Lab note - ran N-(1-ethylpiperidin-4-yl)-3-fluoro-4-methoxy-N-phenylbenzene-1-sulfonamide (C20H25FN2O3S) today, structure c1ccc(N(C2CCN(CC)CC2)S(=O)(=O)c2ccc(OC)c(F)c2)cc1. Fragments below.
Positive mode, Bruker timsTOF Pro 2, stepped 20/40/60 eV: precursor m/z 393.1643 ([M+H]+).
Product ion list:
# S [>30%]
112.113 [C7H14N+],393.166 [C20H26FN2O3S+]
# M [5-30%]
84.081 [C5H10N+],96.081 [C6H10N+],111.105 [C7H13N+],204.163
# W [<5%]
110.097 [C7H12N+]
Ion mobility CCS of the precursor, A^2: 185.4
